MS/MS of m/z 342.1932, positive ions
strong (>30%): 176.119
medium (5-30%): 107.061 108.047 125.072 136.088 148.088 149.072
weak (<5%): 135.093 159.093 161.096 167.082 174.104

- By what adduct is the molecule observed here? [M+H]+
- Molecular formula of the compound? C18H23N5O2
- What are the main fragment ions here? 176.119 C10H14N3+, 148.088 C8H10N3+, 136.088 C7H10N3+, 125.072 C6H9N2O+, 107.061 C6H7N2+
- 2D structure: CC(=O)NCc1cc(OC2CCN(c3cc(C)nc(C)n3)C2)ccn1
- Instrument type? Bruker timsTOF Pro 2
- Energy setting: 40 eV
- CCS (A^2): 170.4
